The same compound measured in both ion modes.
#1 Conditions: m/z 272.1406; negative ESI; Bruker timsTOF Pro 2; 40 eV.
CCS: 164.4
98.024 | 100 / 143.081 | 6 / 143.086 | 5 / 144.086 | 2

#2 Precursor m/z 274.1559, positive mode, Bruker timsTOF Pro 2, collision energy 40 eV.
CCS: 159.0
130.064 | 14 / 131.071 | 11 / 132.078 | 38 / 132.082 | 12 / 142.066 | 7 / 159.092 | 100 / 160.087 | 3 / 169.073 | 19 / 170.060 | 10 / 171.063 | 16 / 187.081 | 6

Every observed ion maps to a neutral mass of 273.1479 from 272.1406 as [M-H]-, 273.1486 from 274.1559 as [M+H]+.
Formula	C15H19N3O2
Fragments	from the [M-H]- precursor, 143.081 C6H11N2O2-; 98.024 C4H4NO2-
Smiles	CC(=O)NC(Cc1c[nH]c2ccccc12)C(=O)N(C)C
